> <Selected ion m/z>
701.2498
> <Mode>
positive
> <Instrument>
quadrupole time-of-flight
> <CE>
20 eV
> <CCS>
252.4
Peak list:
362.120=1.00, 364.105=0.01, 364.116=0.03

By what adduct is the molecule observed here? [2M+Na]+
Molecular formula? C17H22FNO3S
Parent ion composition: C34H44F2N2NaO6S2+
Interpreted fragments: 362.120 C17H22FNNaO3S+
